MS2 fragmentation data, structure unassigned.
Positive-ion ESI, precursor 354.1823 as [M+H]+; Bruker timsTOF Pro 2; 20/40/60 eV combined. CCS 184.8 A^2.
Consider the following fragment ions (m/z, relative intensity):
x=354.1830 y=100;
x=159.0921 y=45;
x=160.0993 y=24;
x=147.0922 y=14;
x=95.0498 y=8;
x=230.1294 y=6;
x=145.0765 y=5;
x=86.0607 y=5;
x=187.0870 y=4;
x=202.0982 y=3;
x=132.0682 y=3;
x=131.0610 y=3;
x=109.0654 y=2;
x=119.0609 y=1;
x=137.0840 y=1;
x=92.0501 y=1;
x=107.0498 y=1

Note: [M+H]+ assumed; M = 354.1823 - 1.0073 = 353.1750 Da.
Accurate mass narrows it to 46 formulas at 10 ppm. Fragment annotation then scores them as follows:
C17H24FN3O4 -0.2 ppm, 100%
C13H23N9OS +1.1 ppm, 100%
C20H23N3O3 +3.1 ppm, 100%
Coverage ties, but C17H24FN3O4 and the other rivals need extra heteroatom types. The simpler C20H23N3O3 is right (+3.1 ppm; RDBE 11).
Fragment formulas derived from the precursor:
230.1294 C13H16N3O+, loss of C7H8O2
160.0993 C10H12N2+, loss of C10H12NO3
159.0921 C10H11N2+, loss of C10H13NO3
147.0922 C9H11N2+, loss of C11H13NO3
145.0765 C9H9N2+, loss of C11H15NO3
95.0498 C6H7O+, loss of C14H17N3O2
86.0607 C4H8NO+, loss of C16H16N2O2
The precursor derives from 2-(2-ethyl-1H-1,3-benzodiazol-1-yl)-1-[3-(5-methylfuran-2-yl)morpholin-4-yl]ethan-1-one (C20H23N3O3), SMILES CCc1nc2ccccc2n1CC(=O)N1CCOCC1c1ccc(C)o1.
